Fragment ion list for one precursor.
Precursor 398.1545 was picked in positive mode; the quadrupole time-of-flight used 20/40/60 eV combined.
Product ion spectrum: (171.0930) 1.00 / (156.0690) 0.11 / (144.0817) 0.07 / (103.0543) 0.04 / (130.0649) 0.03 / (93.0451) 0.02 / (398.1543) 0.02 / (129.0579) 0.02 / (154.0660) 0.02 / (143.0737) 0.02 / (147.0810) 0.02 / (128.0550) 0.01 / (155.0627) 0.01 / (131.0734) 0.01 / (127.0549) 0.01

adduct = [M+H]+
formula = C21H23N3O3S
smiles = CC(NS(=O)(=O)CCc1ccc2c(c1)CCO2)c1ccccc1-n1cccn1
